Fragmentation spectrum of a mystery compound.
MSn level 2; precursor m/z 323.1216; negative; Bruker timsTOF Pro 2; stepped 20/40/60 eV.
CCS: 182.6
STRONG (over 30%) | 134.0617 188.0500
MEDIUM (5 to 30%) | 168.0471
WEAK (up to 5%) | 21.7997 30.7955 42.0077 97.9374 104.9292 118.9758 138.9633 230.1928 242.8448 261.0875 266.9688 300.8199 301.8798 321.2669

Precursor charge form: [M-H]-. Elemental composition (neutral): C16H18F2N2O3. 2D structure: O=C(NCC(=O)N1CCOc2ccccc21)C1CCC(F)(F)C1.
